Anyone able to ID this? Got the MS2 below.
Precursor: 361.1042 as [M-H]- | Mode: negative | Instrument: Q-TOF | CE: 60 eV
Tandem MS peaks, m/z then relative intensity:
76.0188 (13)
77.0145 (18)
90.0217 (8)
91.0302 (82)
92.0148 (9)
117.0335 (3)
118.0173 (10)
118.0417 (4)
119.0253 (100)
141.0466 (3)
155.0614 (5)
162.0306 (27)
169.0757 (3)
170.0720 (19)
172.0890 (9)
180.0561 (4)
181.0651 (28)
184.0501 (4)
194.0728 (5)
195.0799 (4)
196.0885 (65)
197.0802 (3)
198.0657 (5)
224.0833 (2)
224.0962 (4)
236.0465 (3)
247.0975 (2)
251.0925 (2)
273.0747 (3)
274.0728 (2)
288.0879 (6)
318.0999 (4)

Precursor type [M-H]-; M(neutral) = 361.1042 + 1.0073 = 362.1115 Da.
Accurate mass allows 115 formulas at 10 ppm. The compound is C18H14N6O3 (-3.5 ppm, 15 rings plus double bonds).
Explaining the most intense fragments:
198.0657 C11H8N3O-, loss of C7H5N3O2
172.0890 C10H10N3-, loss of C8H3N3O3
170.0720 C10H8N3-, loss of C8H5N3O3
162.0306 C7H4N3O2-, loss of C11H9N3O
155.0614 C10H7N2-, loss of C8H6N4O3
Best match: Cn1ccnc1-c1cccc(NC(=O)c2cnc3[nH]c(=O)[nH]c(=O)c3c2)c1 [C18H14N6O3]
Similar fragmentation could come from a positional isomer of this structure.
